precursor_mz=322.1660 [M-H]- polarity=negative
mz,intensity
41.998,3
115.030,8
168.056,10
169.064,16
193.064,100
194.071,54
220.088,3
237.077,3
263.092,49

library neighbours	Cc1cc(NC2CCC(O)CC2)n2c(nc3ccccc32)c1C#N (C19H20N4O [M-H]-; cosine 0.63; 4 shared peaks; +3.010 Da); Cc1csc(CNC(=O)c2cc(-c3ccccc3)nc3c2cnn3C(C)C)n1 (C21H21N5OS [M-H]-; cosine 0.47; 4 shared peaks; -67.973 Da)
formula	C18H21N5O
groups	amide, tertiary amine, benzene ring, pyridine, imidazole
smiles	CC(CN(C)C)NC(=O)c1cccc2[nH]c(-c3ccncc3)nc12
instrument	Orbitrap ID-X
collision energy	NCE 60%
